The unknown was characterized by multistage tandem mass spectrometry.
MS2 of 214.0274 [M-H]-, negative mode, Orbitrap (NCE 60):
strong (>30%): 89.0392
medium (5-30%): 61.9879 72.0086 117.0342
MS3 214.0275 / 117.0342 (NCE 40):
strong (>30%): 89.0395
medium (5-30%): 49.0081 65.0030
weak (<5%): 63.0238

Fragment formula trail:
C9H9ClNO3-, minus CH4ClNO2 gives C8H5O-
Molecular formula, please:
C9H10ClNO3
State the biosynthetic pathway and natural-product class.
Amino acids and Peptides; Small peptides; Aminoacids
Structure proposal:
NC(Cc1ccc(O)c(Cl)c1)C(=O)O
What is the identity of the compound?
3-Chloro-L-tyrosine
Where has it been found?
Homo sapiens
